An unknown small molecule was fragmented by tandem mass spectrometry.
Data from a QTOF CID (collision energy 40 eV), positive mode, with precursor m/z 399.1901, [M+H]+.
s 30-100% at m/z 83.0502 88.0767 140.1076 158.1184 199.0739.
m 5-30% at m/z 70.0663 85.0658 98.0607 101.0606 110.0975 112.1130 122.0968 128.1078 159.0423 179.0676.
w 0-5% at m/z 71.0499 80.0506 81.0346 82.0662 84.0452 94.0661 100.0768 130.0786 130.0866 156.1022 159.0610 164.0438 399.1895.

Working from [M+H]+: M = 399.1901 - 1.0073 = 398.1828 Da.
Accurate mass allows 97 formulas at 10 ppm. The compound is C20H25F3N2O3 (+2.8 ppm, 8 rings plus double bonds).
Given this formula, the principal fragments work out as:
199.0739 C11H10F3+, loss of C9H16N2O3
159.0423 C8H6F3+, loss of C12H20N2O3
158.1184 C8H16NO2+, loss of C12H10F3NO
140.1076 C8H14NO+, loss of C12H12F3NO2
112.1130 C7H14N+, loss of C13H12F3NO3
110.0975 C7H12N+, loss of C13H14F3NO3
88.0767 C4H10NO+, loss of C16H16F3NO2
83.0502 C5H7O+, loss of C15H19F3N2O2
70.0663 C4H8N+, loss of C16H18F3NO3
Q: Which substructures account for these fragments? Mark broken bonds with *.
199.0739 *C1CC(c2cccc(C(F)(F)F)c2)C1
159.0423 *C(*)c1cccc(C(F)(F)F)c1
158.1184 *N1CC(C)OC2(CCOC2)C1
83.0502 *CC1(*)CCOC1
Which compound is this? 7-methyl-N-[(1r,3r)-3-[3-(trifluoromethyl)phenyl]cyclobutyl]-2,6-dioxa-9-azaspiro[4.5]decane-9-carboxamide, C20H25F3N2O3, SMILES C1N(C(=O)NC2CC(c3cccc(C(F)(F)F)c3)C2)CC(C)OC12CCOC2.
